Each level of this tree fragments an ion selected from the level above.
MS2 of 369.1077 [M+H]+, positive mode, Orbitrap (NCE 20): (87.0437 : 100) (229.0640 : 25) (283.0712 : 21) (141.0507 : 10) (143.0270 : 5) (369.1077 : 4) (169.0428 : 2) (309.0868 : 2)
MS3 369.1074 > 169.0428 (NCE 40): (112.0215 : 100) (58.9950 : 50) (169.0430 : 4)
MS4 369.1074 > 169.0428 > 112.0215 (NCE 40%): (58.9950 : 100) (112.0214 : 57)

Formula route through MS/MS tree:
C17H19F2N2O3S+ -(C10H10F2O2)-> C7H9N2OS+ -(C2H3NO)-> C5H6NS+
Q: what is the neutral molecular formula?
C17H18F2N2O3S
Can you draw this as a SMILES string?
CC(c1cc(F)ccc1F)N(C)C(=O)c1cnc(C2(C)OCCO2)s1
